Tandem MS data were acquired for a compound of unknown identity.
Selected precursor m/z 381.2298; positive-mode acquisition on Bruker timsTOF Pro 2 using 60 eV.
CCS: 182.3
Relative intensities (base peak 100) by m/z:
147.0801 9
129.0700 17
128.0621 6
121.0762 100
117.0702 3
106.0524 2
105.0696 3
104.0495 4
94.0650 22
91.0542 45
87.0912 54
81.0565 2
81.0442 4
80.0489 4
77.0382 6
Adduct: [M+H]+. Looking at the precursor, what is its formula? C22H29N4O2+. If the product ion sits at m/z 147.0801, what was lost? C12H18N4O. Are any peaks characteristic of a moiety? 91.0542 = benzyl/tropylium, 77.0382 = phenyl. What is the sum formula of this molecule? C22H28N4O2. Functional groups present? amide, benzene ring, piperazine, pyrazole. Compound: 4-phenyl-1-[4-(4,5,6,7-tetrahydro-1H-indazole-6-carbonyl)piperazin-1-yl]butan-1-one. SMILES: O=C(CCCc1ccccc1)N1CCN(C(=O)C2CCc3cn[nH]c3C2)CC1.
